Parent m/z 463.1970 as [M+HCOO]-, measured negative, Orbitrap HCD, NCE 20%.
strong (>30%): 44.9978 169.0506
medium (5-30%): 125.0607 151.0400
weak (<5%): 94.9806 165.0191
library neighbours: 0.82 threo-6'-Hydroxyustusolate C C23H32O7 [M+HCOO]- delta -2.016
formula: C23H30O7
np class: Terpenoids > Sesquiterpenoids > Drimane sesquiterpenoids
name: (E,E)-6-carbonyl-7-hydroxy-2,4-octadienoic acid 6-strobilactone-B ester
smiles: C(=CC=CC(=O)C(C)O)C(=O)OC1C=C2COC(=O)C2(O)C2(C)CCCC(C)(C)C12
reported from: Aspergillus ustus
